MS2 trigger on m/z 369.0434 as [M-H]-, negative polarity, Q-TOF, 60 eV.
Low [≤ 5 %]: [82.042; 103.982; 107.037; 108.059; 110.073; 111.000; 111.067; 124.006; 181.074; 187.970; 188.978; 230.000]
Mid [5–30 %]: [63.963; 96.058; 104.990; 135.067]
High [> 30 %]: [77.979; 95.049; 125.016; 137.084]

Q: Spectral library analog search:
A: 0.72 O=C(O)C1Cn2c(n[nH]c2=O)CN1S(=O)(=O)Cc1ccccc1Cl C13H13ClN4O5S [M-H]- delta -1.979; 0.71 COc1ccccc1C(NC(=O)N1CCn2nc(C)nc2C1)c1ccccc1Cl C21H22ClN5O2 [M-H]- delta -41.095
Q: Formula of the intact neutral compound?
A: C14H15ClN4O4S
Q: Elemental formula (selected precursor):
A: C14H14ClN4O4S-
Q: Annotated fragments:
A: 188.978 C7H6ClO2S-, 137.084 C6H9N4-, 135.067 C6H7N4-, 125.016 C7H6Cl-, 110.073 C5H8N3-, 96.058 C4H6N3-, 77.979 CH2O2S-, 63.963 O2S-
Q: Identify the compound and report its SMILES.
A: Cc1nnc2n1CC(C(=O)O)N(S(=O)(=O)Cc1ccc(Cl)cc1)C2
